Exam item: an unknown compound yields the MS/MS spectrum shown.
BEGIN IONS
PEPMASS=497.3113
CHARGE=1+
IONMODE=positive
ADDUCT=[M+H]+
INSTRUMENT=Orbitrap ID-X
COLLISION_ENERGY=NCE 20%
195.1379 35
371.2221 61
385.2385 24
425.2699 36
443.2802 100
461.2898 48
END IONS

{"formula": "C27H44O8", "smiles": "CC(O)(CO)CCC(O)C(C)(O)C1CCC2(O)C3=CC(=O)C4CC(O)C(O)CC4(C)C3CCC12C", "reported_from": "Vitex glabrata, Chenopodium quinoa, Vitex pinnata and 1 more"}
